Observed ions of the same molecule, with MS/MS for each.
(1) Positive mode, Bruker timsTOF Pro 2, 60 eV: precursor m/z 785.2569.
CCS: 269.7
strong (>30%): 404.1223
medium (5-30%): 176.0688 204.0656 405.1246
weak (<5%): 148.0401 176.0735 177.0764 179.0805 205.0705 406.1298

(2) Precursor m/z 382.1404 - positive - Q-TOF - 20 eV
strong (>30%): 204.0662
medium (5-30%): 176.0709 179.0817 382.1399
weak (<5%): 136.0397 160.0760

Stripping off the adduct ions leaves 381.1338 from 785.2569 as [2M+Na]+, 381.1331 from 382.1404 as [M+H]+.
Deduce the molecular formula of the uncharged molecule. C20H19N3O5
Annotate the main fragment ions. from the [M+H]+ precursor, 204.0662 C11H10NO3+; 179.0817 C9H11N2O2+; 176.0709 C10H10NO2+
Structure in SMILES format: c1ccc2c(c1)OC(C(N)=O)CN2C(=O)CCCn1c(=O)oc2ccccc21
